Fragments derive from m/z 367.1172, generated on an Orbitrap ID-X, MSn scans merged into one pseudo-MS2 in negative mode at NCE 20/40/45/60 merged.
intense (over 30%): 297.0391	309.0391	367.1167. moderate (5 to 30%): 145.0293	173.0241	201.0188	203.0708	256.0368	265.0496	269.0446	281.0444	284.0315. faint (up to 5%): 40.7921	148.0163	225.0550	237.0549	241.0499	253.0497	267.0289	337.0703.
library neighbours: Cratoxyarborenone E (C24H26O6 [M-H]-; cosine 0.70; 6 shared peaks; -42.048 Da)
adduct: [M-H]-
candidate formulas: C13H23F2N4O2PS (-0.7 ppm), C15H25ClO8 (+1.8 ppm), C21H20O6 (-4.1 ppm); 54 CHNOPSFCl formulas within 5 ppm
formula: C21H20O6
groups: phenol; methoxy; benzene ring; prenyl
smiles: COc1c(CC=C(C)C)c(O)cc2oc(=O)c(-c3ccc(O)cc3O)cc12
name: Glycycoumarin
main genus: Glycyrrhiza
